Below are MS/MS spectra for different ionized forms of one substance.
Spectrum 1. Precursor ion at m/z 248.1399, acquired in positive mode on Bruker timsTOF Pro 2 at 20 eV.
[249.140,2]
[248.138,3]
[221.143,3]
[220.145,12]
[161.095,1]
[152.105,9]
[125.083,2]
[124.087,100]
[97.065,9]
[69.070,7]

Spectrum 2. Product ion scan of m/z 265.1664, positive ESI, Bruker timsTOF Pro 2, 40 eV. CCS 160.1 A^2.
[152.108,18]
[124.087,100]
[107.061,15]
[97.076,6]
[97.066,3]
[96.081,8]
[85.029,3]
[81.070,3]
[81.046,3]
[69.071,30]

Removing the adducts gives 264.1592 from 248.1399 as [M+H-NH3]+; 264.1591 from 265.1664 as [M+H]+.
{"formula": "C13H20N4O2", "fragments": "from the [M+H]+ precursor, 152.108 C9H14NO+; 124.087 C6H10N3+; 107.061 C6H7N2+; 96.081 C6H10N+; 69.071 C5H9+", "smiles": "CC(Cn1cccn1)(NC(=O)C1CCCC1)C(N)=O"}
